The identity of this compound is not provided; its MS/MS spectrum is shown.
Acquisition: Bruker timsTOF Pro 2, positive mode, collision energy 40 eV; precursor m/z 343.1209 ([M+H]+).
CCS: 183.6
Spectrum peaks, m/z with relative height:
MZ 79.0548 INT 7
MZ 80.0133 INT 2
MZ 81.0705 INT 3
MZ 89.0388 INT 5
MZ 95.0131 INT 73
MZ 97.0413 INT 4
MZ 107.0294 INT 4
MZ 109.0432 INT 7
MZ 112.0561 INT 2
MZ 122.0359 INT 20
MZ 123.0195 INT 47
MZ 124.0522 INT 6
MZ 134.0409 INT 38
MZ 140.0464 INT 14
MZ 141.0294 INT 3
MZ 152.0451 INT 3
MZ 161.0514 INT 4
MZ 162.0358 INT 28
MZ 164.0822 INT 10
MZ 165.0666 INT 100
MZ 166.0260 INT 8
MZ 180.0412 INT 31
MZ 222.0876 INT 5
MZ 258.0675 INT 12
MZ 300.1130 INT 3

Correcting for [M+H]+, the parent compound comes out at 343.1209 - 1.0073 = 342.1136 Da.
Formula: C17H15FN4O3, +2.4 ppm, RDBE 12 (one of 74 candidates at 10 ppm).
Here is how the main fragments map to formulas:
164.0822 C8H10N3O+, loss of C9H6FNO2
162.0358 C9H5FNO+, loss of C8H11N3O2
161.0514 C9H6FN2+, loss of C8H10N2O3
152.0451 C6H6N3O2+, loss of C11H10FNO
134.0409 C8H5FN+, loss of C9H11N3O3
109.0432 C7H6F+, loss of C10H10N4O3; fluorobenzyl
79.0548 C6H7+, loss of C11H9FN4O3
Best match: CCCn1nc(C(=O)Nc2cc(-c3ccccc3F)no2)ccc1=O [C17H15FN4O3]
